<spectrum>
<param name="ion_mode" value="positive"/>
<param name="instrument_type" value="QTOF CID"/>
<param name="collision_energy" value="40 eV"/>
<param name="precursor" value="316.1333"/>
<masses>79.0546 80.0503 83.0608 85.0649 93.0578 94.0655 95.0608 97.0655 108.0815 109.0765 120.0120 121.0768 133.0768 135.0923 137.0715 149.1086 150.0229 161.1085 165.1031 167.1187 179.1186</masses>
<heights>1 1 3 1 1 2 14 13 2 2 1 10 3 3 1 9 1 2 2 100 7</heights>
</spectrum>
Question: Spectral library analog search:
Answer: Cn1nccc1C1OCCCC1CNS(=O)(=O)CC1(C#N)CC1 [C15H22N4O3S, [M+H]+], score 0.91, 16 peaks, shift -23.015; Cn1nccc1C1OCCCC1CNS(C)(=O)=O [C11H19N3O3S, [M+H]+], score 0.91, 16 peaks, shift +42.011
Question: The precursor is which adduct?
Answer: [M+H]+
Question: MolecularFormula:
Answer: C13H21N3O4S
Question: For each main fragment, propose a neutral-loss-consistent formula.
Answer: 167.1187 C9H15N2O+, 149.1086 C9H13N2+, 121.0768 C7H9N2+, 97.0655 C6H9O+, 95.0608 C5H7N2+
Question: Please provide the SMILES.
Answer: C(NS(=O)(=O)C1COC1)C1CCCOC1c1ccnn1C
